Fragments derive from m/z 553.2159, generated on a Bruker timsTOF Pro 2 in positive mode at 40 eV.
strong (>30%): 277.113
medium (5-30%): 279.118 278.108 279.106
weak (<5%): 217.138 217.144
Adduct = [2M+H]+
Formula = C13H16N4OS
Fragments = 277.113 C13H17N4OS+
Smiles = Cc1nscc1C(=O)NCC1CCn2ccnc2C1
